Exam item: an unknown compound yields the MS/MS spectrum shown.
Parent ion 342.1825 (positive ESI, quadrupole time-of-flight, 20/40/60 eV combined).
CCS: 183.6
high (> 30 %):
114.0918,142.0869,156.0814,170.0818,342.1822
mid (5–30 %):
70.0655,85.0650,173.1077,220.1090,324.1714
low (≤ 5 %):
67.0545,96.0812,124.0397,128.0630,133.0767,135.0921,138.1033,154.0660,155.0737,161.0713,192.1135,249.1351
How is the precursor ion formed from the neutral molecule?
[M+H]+
Determine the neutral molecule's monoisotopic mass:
341.1739
Q: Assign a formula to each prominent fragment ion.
173.1077 C11H13N2+; 170.0818 C8H12NO3+; 156.0814 C11H10N+; 142.0869 C7H12NO2+; 114.0918 C6H12NO+
m/z 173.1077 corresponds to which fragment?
C11H13N2+
Product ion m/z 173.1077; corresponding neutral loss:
C8H11NO3
What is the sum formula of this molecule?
C19H23N3O3
Key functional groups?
amide; lactam; alcohol; benzene ring; pyridine
What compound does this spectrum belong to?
2-(3-hydroxy-2-oxoazepan-1-yl)-N-[2-(quinolin-8-yl)ethyl]acetamide
Output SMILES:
O=C(CN1CCCCC(O)C1=O)NCCc1cccc2cccnc12
